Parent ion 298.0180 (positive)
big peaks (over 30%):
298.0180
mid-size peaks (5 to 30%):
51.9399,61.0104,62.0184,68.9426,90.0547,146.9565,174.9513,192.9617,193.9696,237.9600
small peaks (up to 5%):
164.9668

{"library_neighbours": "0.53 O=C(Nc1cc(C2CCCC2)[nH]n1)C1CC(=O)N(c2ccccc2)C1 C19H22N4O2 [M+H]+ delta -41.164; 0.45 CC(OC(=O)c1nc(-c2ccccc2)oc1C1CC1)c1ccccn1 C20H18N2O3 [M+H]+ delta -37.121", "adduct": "[M+Na]+", "neutral_mass": "275.0286", "candidate_formulas": "C10H13NO4S2 (+0.7 ppm), C10H5N5O5 (-1.1 ppm), C6HF4N9 (-1.2 ppm), C11H6FN5OS (+3.9 ppm); 19 CHNOPSFCl formulas within 5 ppm", "formula": "C10H13NO4S2", "smiles": "O=C(O)C1CCCCN1S(=O)(=O)c1cccs1", "instrument": "Orbitrap ID-X, MSn scans merged into one pseudo-MS2", "collision_energy": "stepped or merged NCE 20/30/40/60"}
